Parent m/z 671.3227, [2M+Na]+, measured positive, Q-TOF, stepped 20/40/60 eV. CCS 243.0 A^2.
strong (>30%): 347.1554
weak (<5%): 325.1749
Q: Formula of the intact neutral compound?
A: C14H23F3N2O3
